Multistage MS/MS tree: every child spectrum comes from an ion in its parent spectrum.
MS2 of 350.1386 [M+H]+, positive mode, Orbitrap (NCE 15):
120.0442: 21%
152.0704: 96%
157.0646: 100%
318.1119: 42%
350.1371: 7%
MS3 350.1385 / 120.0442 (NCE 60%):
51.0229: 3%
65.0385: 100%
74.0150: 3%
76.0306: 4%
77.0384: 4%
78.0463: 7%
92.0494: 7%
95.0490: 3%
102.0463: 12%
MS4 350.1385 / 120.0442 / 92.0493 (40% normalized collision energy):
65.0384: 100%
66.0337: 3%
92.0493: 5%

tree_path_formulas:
C21H20NO4+, minus C14H14O3 gives C7H6NO+, minus CO gives C6H6N+
Formula: C21H19NO4
Smiles: c1ccccc1-c1ccc(CCC(=O)Nc2ccccc2C(=O)OC)o1
